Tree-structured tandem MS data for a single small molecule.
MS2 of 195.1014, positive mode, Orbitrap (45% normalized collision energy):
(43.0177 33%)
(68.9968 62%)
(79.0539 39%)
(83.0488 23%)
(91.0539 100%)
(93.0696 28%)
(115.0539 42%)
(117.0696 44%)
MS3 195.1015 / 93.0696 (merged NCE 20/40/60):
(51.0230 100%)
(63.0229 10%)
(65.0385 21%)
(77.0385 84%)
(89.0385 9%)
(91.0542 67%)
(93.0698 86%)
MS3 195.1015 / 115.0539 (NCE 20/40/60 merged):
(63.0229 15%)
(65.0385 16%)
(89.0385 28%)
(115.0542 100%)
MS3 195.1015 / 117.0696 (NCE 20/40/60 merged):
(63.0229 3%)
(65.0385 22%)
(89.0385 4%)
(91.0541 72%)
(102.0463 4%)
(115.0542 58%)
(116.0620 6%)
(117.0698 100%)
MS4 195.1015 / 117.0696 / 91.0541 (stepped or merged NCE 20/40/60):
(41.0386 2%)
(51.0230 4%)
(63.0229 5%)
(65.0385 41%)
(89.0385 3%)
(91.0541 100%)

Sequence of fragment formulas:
C11H15O3+, minus C4H6O3 gives C7H9+
C11H15O3+, minus C2H8O3 gives C9H7+
C11H15O3+, minus C2H6O3 gives C9H9+, minus C2H2 gives C7H7+
Question: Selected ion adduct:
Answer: [M+H]+
Question: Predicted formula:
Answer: C11H14O3
Question: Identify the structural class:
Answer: Pyranones and derivatives
Question: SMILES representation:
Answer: CCC=Cc1c(OC)cc(=O)oc1C
